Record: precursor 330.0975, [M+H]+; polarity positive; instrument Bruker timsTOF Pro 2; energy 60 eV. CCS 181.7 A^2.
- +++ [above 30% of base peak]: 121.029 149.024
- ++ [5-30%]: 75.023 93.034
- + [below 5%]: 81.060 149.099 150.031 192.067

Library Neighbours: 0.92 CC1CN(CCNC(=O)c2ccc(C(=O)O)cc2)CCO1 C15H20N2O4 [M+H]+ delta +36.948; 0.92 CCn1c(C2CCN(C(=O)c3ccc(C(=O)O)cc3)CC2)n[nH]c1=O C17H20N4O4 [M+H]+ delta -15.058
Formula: C17H15NO6
Groups: carboxylic acid; amide; benzene ring
Smiles: c1(OCCNC(=O)c2ccc(C(=O)O)cc2)ccc2c(c1)OCO2
